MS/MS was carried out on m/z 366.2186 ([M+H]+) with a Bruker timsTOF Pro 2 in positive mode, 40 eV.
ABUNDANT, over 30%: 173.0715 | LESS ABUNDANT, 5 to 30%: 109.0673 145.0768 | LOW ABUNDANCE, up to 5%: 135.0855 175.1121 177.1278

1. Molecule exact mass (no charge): 365.2103
2. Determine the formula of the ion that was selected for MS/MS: C22H28N3O2+
3. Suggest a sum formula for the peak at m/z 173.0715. C10H9N2O+
4. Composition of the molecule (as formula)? C22H27N3O2
5. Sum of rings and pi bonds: 11
6. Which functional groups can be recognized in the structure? tertiary amine, pyridine, furan, pyrimidine
7. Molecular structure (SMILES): c1cc(C2CCCCCN2Cc2cc(=O)n3cccc(C)c3n2)oc1CC
